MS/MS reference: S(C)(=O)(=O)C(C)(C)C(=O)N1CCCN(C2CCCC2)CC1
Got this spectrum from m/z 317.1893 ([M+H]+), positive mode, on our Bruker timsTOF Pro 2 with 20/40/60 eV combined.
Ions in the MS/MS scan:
84.0815;47 [C5H10N+]
96.0815;51 [C6H10N+]
110.0971;68 [C7H12N+]
122.0971;41 [C8H12N+]
124.1126;82 [C8H14N+]
125.1190;50 [C8H15N+]
126.0919;38 [C7H12NO+]
151.1358;42 [C10H17N+]
167.1548;58 [C10H19N2+]
237.1970;58 [C14H25N2O+]
238.2036;36 [C14H26N2O+]
317.1912;999 [C15H29N2O3S+]
Ion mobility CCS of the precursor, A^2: 168.4
